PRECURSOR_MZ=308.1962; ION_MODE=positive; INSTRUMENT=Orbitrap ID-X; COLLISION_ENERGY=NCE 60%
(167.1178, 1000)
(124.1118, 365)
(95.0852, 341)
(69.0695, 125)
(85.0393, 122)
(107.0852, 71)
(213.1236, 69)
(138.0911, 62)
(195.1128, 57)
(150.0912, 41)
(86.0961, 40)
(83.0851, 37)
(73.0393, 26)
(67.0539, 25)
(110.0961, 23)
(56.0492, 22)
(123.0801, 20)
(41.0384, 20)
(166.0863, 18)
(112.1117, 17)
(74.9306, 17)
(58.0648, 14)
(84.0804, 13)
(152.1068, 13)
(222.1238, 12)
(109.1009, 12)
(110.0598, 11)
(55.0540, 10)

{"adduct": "[M+H]+", "formula": "C16H25N3O3", "precursor_ion": "C16H26N3O3+", "fragments": "195.1128 C10H15N2O2+; 167.1178 C9H15N2O+; 138.0911 C8H12NO+; 124.1118 C8H14N+; 107.0852 C8H11+; 95.0852 C7H11+; 85.0393 C3H5N2O+; 69.0695 C5H9+", "diagnostic_ions": "86.0961 = leucine/isoleucine immonium", "class": "Carboxylic acids and derivatives / Amino acids, peptides, and analogues", "groups": "amide; imide; urea", "smiles": "CC1CCCCC12NC(=O)N(CC(=O)NC1CCCC1)C2=O"}
